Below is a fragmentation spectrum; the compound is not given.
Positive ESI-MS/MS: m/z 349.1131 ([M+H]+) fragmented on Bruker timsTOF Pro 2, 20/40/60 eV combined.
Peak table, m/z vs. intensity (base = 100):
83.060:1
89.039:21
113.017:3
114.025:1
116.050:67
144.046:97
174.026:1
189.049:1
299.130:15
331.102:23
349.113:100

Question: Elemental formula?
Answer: C19H16N4OS
Question: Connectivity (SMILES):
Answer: n1(C)ccnc1Sc1ccccc1NC(=O)c1cccc(CC#N)c1
